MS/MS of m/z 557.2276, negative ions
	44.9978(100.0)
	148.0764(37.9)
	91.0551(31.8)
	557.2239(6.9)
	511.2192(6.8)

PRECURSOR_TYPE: [M+HCOO]-
Neutral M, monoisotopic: 512.2287
Based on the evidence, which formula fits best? C29H31F3N2O3
What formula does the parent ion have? C30H32F3N2O5-
Which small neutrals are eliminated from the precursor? CH2O2 (formic acid from the adduct) to 511.2192
Compound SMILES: CNC(=O)C(c1ccccc1)N1CCc2cc(OC)c(OC)cc2C1CCc1ccc(C(F)(F)F)cc1
What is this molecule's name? Almorexant
Instrument: Orbitrap ID-X, MSn scans merged into one pseudo-MS2
Which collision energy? merged NCE 15/20/40/60
